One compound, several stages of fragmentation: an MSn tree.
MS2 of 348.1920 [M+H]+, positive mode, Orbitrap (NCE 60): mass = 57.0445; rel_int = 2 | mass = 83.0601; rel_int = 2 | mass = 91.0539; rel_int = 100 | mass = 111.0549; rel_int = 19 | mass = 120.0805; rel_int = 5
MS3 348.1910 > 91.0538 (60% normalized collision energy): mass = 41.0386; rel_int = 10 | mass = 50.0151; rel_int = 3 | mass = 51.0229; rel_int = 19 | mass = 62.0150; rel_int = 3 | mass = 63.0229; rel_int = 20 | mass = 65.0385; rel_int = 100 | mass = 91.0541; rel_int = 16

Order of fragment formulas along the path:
C18H26N3O4+ -(C11H19N3O4)-> C7H7+
- Which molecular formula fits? C18H25N3O4
- Structure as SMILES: CCOC(=O)NN=C1CCN(Cc2ccccc2)CC1C(=O)OCC
